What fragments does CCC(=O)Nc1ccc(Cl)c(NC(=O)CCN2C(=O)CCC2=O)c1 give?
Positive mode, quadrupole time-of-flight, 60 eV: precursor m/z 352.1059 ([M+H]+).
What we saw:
strong (>30%): 108.0686
medium (5-30%): 84.0450 98.0594 100.0398 107.0606 112.0390 126.0556 143.0371
Ion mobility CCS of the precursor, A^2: 182.6
